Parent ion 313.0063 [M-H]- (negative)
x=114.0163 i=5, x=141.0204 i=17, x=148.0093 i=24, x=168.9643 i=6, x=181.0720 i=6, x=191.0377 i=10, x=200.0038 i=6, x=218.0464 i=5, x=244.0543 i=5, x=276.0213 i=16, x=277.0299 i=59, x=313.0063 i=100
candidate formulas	C13H7ClN6S (-1.8 ppm), C11H13Cl2FO5 (+3.7 ppm), C10H13ClFO6P (+4.3 ppm), C18H6N2O2S (-4.5 ppm), C6H11F4N2O4PS (+7.2 ppm); 95 CHNOPSFCl formulas within 10 ppm
formula	C13H7ClN6S
precursor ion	C13H6ClN6S-
smiles	c1(C#N)cnc(Sc2nnc(-c3ccncc3)[nH]2)c(Cl)c1
instrument	Bruker timsTOF Pro 2
collision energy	20/40/60 eV combined
ccs	237.1
